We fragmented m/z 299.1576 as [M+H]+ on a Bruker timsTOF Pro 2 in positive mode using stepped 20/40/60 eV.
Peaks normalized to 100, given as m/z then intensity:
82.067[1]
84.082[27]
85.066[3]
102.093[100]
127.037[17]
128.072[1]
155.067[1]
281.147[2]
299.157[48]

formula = C15H20F2N2O2
smiles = CC(CNC(=O)N1CCCC1CO)c1ccc(F)c(F)c1
name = (2R)-N-[2-(3,4-difluorophenyl)propyl]-2-(hydroxymethyl)pyrrolidine-1-carboxamide
